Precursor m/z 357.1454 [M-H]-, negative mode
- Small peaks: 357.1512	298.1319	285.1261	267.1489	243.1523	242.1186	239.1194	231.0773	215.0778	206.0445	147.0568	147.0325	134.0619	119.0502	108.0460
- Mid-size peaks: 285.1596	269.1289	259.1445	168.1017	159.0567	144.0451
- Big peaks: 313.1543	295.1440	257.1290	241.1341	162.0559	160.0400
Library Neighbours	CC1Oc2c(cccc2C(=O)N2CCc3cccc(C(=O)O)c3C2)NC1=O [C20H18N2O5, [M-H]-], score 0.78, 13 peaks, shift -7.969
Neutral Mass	358.1529
Formula	C19H22N2O5
Smiles	CC1Oc2c(cccc2C(=O)N2C(C(=O)O)CC3CCCCC32)NC1=O
Instrument	Bruker timsTOF Pro 2
Collision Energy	40 eV
Ccs	191.7
